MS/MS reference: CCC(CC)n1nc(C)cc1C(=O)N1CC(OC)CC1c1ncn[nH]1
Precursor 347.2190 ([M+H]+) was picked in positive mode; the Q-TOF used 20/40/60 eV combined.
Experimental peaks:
100.076 6
109.040 83
120.056 10
137.083 11
150.067 9
164.083 3
169.109 18
179.119 6
182.093 14
208.109 5
277.142 100
347.219 19
